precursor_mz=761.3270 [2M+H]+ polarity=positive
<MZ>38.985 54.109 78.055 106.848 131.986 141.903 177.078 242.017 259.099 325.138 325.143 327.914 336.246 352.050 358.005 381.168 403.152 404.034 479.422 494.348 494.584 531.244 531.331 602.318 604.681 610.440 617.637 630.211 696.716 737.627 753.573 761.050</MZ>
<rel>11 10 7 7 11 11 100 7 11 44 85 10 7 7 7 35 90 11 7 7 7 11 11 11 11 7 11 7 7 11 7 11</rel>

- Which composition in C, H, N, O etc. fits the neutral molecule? C19H20N6O3
- Structural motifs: amide, benzene ring, pyrazole
- Report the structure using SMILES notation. CCC(=O)Nc1ccc(C)c(NC(=O)c2cnn(-c3ccc(=O)[nH]n3)c2C)c1
- Instrument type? Bruker timsTOF Pro 2
- Collision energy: stepped 20/40/60 eV
- Collision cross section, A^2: 282.3
